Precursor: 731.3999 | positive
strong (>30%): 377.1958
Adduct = [2M+Na]+
Neutral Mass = 354.2056
Formula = C20H26N4O2
Instrument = Bruker timsTOF Pro 2
Collision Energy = 20/40/60 eV combined
Ccs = 270.8
